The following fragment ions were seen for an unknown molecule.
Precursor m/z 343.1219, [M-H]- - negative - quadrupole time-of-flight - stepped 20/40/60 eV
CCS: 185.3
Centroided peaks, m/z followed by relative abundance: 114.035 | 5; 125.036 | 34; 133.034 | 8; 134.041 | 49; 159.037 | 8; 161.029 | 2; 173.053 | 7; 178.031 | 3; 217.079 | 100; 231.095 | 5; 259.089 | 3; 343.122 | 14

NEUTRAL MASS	344.1285
PRECURSOR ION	C17H16FN4O3-
FRAGMENTS	217.079 C12H10FN2O-, 134.041 C8H5FN-, 125.036 C5H5N2O2-
FORMULA	C17H17FN4O3
RDBE	11
GROUPS	amide, benzene ring, indole, morpholine, aryl fluoride
SMILES	Cc1noc(C2CN(C(=O)c3cc4c(F)cccc4[nH]3)CC(C)O2)n1
